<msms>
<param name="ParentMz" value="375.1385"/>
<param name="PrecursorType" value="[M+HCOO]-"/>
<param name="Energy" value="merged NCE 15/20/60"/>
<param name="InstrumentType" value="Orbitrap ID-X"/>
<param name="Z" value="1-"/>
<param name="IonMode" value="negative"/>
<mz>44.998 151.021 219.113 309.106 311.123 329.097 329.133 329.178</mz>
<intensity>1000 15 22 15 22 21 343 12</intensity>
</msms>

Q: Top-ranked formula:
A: C18H22N2O2S
Q: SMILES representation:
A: CN(C)c1cccc(C(=O)NCC2(O)CCCc3sccc32)c1
